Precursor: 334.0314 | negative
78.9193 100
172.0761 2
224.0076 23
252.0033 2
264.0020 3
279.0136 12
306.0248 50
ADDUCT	[M-H]-
FORMULA	C13H14BrN5O
DIAGNOSTIC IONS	78.9193 = bromide
RDBE	9
SMILES	Cc1cc(Br)c2c(c1)CN(C(=O)Cn1cnnn1)CC2
INSTRUMENT	Bruker timsTOF Pro 2
COLLISION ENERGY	stepped 20/40/60 eV
CCS	173.1
